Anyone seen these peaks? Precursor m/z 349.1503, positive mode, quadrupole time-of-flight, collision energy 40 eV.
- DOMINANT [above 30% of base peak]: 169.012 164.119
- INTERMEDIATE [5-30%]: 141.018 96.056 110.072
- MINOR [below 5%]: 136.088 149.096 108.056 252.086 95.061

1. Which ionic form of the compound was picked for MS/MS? [M+H]+
2. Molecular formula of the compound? C17H21FN4OS
3. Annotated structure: C1CCN(c2ccnn2C)CC1NC(=O)c1c(F)cccc1SC
